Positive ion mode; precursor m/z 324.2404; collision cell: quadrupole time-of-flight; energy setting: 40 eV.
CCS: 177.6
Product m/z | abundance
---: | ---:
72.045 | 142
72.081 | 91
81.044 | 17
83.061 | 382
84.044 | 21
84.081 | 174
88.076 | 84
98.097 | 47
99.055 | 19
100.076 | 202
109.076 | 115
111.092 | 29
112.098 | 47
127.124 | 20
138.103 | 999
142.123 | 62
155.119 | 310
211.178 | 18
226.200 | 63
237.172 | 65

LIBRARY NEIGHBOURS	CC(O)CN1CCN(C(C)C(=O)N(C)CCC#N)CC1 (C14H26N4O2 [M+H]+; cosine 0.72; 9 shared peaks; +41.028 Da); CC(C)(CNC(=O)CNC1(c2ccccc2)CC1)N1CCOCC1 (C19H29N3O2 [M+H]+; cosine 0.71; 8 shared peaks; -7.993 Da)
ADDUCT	[M+H]+
CANDIDATE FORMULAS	C15H34ClN3O2 (-2.6 ppm), C16H29N5O2 (+3.1 ppm), C11H30ClN9 (+5.7 ppm), C11H27F2N9 (-8.1 ppm); 9 CHNOPSFCl formulas within 10 ppm
FORMULA	C16H29N5O2
SMILES	Cc1cnn(CCNCC(=O)NCC(C)(C)N2CCOCC2)c1
NAME	2-{[2-(4-methyl-1H-pyrazol-1-yl)ethyl]amino}-N-[2-methyl-2-(morpholin-4-yl)propyl]acetamide
